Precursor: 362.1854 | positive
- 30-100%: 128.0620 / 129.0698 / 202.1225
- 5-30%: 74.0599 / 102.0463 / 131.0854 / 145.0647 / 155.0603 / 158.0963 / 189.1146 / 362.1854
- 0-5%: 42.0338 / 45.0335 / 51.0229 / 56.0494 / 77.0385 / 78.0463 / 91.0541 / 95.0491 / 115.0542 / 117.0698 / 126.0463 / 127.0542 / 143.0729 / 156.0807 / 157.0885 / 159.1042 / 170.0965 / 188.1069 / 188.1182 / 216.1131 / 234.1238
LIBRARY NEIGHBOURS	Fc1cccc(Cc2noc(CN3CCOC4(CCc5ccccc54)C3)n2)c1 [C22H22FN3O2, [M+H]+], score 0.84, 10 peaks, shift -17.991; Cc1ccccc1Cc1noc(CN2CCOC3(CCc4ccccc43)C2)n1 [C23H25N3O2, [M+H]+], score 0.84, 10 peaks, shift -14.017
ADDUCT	[M+H]+
CANDIDATE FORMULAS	C9H28ClN9O2S (+1.7 ppm), C22H23N3O2 (-2.5 ppm), C9H22F3N9O3 (-4.6 ppm); 27 CHNOPSFCl formulas within 5 ppm
FORMULA	C22H23N3O2
FRAGMENTS	202.1225 C13H16NO+; 158.0963 C11H12N+; 155.0603 C10H7N2+; 145.0647 C10H9O+; 129.0698 C10H9+; 128.0620 C10H8+; 102.0463 C8H6+; 74.0599 C3H8NO+
SMILES	Cc1ccccc1-c1noc(CN2CCOC3(CCc4ccccc43)C2)n1
NAME	4'-{[3-(2-methylphenyl)-1,2,4-oxadiazol-5-yl]methyl}-2,3-dihydrospiro[indene-1,2'-morpholine]
INSTRUMENT	Orbitrap ID-X, MSn scans merged into one pseudo-MS2
COLLISION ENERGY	NCE 15/20/30/40/60 merged
